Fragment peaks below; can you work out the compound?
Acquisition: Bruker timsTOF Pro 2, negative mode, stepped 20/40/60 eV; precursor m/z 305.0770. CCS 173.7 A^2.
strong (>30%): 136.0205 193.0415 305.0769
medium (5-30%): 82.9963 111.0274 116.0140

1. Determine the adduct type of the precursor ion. [M-H]-
2. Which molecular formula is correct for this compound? C15H15FN2O2S
3. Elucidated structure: C(=O)(NC)c1cc(NC(=O)c2sccc2CC)ccc1F
4. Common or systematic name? 3-ethyl-N-[4-fluoro-3-(methylcarbamoyl)phenyl]thiophene-2-carboxamide
